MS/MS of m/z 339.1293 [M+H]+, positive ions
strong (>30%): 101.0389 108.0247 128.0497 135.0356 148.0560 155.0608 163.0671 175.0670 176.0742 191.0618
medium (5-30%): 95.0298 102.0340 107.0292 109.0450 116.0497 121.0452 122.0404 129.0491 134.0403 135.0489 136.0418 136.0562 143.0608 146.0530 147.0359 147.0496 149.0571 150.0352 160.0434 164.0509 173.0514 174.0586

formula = C15H19FN4O2S
fragments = 175.0670 C10H8FN2+, 163.0671 C9H8FN2+, 155.0608 C10H7N2+, 143.0608 C9H7N2+, 109.0450 C7H6F+
groups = primary amine, sulfonamide, benzene ring, piperidine, pyrazole, aryl fluoride
smiles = Cc1cnn(-c2ccc(S(=O)(=O)N3CCC(N)CC3)cc2F)c1
instrument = Bruker timsTOF Pro 2
collision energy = 60 eV
ccs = 184.5
